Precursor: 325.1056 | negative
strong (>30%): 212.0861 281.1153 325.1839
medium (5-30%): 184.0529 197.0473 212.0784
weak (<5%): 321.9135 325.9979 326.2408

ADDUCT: [M-H]-
FORMULA: C15H14N6O3
SMILES: c1ccc(NC(=O)CCn2cncn2)cc1-n1ccc(C(=O)O)n1
INSTRUMENT: Bruker timsTOF Pro 2
COLLISION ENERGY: 20 eV
CCS: 199.7
